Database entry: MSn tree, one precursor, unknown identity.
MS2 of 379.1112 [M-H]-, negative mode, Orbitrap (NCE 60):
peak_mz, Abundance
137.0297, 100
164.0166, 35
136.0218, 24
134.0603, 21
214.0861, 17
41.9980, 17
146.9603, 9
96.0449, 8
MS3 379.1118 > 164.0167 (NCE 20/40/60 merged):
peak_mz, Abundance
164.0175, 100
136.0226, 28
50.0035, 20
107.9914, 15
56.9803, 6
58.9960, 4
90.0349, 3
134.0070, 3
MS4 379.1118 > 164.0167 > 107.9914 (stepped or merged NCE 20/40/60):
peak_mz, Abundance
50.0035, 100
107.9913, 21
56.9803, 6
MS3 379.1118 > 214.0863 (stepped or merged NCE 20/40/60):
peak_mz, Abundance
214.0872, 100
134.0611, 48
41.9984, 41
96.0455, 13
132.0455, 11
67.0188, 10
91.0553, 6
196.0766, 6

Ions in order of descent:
C21H19N2O3S- -(C13H13NO2)-> C8H6NOS- -(C3H4O)-> C5H2NS-
- What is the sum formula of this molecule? C21H20N2O3S
- Annotated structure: Cc1ccccc1C(=O)Nc1sc2c(c1C(=O)NCc1ccco1)CCC2
